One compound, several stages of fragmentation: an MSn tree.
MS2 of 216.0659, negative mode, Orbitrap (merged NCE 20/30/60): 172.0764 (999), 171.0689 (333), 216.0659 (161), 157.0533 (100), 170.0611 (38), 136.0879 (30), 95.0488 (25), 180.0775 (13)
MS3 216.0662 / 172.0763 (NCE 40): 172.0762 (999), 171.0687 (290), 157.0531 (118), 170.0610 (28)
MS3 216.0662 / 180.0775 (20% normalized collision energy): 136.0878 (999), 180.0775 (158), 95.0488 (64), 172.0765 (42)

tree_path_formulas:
C12H10NO3-, minus CO2 gives C11H10NO-
Q: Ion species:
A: [M-H]-
Q: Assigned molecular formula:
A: C12H11NO3
Q: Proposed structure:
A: Cc1cc(C)c2[nH]cc(C(=O)O)c(=O)c2c1
